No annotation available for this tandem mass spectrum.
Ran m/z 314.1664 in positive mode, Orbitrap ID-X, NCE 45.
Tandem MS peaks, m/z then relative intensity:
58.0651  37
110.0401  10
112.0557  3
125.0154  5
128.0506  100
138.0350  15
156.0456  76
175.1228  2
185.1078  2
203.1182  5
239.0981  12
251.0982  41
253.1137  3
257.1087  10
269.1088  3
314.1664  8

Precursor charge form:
[M+H]+
Formula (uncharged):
C18H20FN3O
Deduced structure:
C(=O)(Nc1cccc2c1CCN(CC)C2)c1ccc(F)c(C)n1
